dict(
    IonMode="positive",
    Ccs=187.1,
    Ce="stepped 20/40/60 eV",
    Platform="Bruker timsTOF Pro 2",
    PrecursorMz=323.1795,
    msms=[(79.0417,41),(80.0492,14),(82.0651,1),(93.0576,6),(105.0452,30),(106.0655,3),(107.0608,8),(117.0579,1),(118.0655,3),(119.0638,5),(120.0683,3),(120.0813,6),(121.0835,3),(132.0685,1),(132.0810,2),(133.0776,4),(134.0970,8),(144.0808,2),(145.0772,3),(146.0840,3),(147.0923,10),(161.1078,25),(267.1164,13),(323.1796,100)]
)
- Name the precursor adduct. [M+H]+
- Molecular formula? C17H26N2O2S
- Structure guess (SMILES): CC1(C)CN(S(=O)(=O)CCC2CCCC2)C1c1ccncc1
